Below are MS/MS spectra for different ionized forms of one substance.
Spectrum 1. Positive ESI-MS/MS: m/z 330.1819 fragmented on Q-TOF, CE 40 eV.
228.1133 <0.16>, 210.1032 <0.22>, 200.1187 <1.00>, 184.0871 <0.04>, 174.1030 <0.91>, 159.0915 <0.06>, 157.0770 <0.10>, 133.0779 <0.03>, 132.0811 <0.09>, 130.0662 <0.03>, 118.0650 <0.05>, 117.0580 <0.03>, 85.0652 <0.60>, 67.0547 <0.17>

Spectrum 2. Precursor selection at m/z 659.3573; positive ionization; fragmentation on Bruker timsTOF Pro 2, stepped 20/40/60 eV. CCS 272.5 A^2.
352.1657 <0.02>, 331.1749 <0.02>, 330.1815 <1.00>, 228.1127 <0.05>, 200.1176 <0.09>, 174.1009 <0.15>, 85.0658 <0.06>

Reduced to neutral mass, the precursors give 329.1746 from 330.1819 as [M+H]+, 329.1750 from 659.3573 as [2M+H]+.
Formula: C18H23N3O3
Fragments: from the [2M+H]+ precursor, 330.1815 C18H24N3O3+, 228.1127 C13H14N3O+, 200.1176 C12H14N3+, 174.1009 C10H12N3+, 85.0658 C5H9O+
Name: N-[3-(2-methylphenyl)-1H-pyrazol-5-yl]-2-[(oxolan-2-yl)methoxy]propanamide
Smiles: Cc1ccccc1-c1cc(NC(=O)C(C)OCC2CCCO2)[nH]n1
